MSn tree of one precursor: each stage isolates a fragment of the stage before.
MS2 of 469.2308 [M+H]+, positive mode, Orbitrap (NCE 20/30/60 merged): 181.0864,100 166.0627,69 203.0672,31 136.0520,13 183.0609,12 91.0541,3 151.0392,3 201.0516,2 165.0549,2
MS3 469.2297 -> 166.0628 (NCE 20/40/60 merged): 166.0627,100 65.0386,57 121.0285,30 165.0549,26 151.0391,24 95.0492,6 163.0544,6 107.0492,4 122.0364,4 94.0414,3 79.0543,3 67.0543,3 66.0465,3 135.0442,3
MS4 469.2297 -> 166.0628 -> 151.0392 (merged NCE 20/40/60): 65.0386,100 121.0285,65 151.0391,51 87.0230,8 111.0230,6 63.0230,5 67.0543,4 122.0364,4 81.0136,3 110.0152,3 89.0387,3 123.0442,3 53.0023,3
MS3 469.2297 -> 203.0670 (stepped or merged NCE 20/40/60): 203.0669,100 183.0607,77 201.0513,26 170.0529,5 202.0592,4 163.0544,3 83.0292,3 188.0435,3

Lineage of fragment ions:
C27H31F2N2O3+ -(C18H21F2N2)-> C9H10O3+ -(CH3)-> C8H7O3+
C27H31F2N2O3+ -(C14H22N2O3)-> C13H9F2+
FORMULA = C27H30F2N2O3
SMILES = COc1ccc(CN2CCN(C(c3ccc(F)cc3)c3ccc(F)cc3)CC2)c(OC)c1OC
NAME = lomerizine
